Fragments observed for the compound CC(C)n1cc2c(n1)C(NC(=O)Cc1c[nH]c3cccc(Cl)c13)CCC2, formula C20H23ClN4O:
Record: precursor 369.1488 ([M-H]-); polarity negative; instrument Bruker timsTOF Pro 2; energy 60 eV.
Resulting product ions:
119.061|26% <C7H7N2->
144.046|100%
150.012|58% <C8H5ClN->
164.028|92% <C9H7ClN->
169.040|13% <C10H5N2O->
170.048|17%
171.056|29% <C10H7N2O->
207.033|42% <C10H8ClN2O->
